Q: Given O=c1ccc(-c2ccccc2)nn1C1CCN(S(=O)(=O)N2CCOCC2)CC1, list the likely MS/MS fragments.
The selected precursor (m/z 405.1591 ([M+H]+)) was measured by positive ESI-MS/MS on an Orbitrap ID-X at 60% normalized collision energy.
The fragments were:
peak_list = [(55.0540,12,"C4H7+"),(82.0647,100,"C5H8N+"),(84.0440,7,"C4H6NO+"),(173.0707,15,"C10H9N2O+"),(177.0651,5)]
